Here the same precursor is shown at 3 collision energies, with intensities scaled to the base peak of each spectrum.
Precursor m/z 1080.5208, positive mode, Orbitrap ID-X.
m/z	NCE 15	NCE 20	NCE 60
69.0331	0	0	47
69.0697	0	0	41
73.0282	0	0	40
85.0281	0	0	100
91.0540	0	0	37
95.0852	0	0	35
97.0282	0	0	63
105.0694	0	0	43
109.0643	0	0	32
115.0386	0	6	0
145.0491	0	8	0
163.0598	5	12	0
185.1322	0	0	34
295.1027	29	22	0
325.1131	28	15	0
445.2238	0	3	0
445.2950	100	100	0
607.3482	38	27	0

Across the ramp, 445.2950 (C27H41O5+) is the base peak at the low end and 85.0281 (C4H5O2+) at the high end.
adduct: [M+NH4]+
formula: C50H78O24
class: Lipids and lipid-like molecules > Steroids and steroid derivatives > Steroidal glycosides
np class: Terpenoids / Steroids
smiles: CC1CCC2(OC1)OC1CC3C4CCC5CC(OC6OC(CO)C(OC7OC(CO)C(O)C(OC8OCC(O)C(O)C8O)C7OC7OC(CO)C(O)C(O)C7O)C(O)C6O)C(O)CC5(C)C4=CC(=O)C3(C)C1C2C
